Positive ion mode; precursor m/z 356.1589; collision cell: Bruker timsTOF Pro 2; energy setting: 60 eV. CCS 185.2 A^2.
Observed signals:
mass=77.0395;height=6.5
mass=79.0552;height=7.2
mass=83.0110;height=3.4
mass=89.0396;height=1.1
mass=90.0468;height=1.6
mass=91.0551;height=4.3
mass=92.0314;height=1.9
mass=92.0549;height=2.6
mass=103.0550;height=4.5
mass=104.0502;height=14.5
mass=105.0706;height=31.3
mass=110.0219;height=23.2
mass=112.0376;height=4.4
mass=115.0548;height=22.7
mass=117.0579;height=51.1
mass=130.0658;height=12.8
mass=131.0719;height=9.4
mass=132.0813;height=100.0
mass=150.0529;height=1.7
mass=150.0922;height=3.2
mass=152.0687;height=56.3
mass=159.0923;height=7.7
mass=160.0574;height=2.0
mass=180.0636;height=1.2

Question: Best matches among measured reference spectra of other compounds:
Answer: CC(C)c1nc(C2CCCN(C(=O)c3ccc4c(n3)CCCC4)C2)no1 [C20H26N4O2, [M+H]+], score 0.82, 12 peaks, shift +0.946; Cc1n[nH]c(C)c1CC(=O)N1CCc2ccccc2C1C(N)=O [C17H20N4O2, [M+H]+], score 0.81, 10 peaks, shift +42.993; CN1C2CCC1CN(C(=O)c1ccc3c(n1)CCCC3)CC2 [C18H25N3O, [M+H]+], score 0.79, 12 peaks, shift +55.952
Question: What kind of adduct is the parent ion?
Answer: [M+H]+
Question: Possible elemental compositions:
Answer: C13H26ClN3O6 (+1.7 ppm), C17H20F3N3O2 (+2.4 ppm), C17H26ClN3OS (+8.8 ppm); 59 CHNOPSFCl formulas within 10 ppm
Question: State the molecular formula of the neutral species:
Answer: C17H20F3N3O2
Question: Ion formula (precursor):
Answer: C17H21F3N3O2+
Question: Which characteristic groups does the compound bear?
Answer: amide, lactam, pyridine, trifluoromethyl
Question: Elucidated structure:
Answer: O=C(NC1CCCN(CC(F)(F)F)C1=O)c1ccc2c(n1)CCCC2
